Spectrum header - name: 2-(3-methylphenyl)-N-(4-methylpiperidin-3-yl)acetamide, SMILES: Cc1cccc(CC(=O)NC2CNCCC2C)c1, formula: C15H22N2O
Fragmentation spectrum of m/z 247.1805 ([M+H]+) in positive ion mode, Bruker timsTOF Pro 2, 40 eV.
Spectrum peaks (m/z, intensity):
high (> 30 %) at m/z 98.0970 105.0704.
mid (5–30 %) at m/z 77.0390 79.0549 103.0547 230.1541.
low (≤ 5 %) at m/z 69.0704 70.0653 81.0705 96.0818.
CCS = 159.3
